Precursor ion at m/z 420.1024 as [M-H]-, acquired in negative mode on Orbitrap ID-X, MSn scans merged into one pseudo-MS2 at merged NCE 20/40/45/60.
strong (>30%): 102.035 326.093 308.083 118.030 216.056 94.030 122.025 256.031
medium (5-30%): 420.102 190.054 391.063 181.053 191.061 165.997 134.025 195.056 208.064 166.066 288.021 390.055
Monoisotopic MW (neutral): 421.1096
Major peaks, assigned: 391.063 C20H13N3O4S-; 256.031 C13H8N2O2S-; 195.056 C12H7N2O-; 191.061 C13H7N2-; 165.997 C7H4NO2S-; 134.025 C7H4NO2-; 118.030 C7H4NO-; 102.035 C7H4N-
Can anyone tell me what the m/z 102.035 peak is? C7H4N-
Name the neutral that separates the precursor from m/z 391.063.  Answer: C2H5
Formula: C22H19N3O4S
List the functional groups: amide, aniline nitrogen, nitrile, sulfonamide, benzene ring
Structure, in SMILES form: CCOc1ccccc1NC(=O)c1cccc(NS(=O)(=O)c2ccc(C#N)cc2)c1
